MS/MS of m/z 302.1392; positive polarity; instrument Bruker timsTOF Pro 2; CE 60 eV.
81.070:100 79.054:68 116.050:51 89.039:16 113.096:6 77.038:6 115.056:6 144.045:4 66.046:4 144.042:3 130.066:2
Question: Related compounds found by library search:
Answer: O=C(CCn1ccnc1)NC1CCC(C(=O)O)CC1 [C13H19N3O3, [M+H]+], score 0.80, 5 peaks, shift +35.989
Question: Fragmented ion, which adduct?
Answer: [M+H]+
Question: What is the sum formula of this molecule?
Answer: C17H19NO4
Question: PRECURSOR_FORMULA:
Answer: C17H20NO4+
Question: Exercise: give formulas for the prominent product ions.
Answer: 144.045 C9H6NO+; 116.050 C8H6N+; 113.096 C7H13O+; 81.070 C6H9+; 79.054 C6H7+; 77.038 C6H5+; 66.046 C5H6+
Question: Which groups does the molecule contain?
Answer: ester, methoxy, benzene ring
Question: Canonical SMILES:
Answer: COC1CCCCC1OC(=O)c1coc(-c2ccccc2)n1
